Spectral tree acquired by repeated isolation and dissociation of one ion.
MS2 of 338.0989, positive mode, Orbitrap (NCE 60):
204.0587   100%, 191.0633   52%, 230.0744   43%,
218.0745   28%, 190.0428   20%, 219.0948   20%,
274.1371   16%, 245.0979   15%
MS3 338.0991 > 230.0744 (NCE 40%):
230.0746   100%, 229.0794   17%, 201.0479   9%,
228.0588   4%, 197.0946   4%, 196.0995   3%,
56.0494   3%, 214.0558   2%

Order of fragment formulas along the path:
C15H20N3O2S2+ -(C3H8O2S)-> C12H12N3S+
Adduct	[M+H]+
Formula	C15H19N3O2S2
Smiles	CC1(C)CN(c2ncnc3sc4c(c23)CCC4)CCS1(=O)=O
